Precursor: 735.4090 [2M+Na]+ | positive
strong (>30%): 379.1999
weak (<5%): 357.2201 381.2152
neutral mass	356.2100
formula	C21H28N2O3
instrument	Bruker timsTOF Pro 2
collision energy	20 eV
ccs	256.6
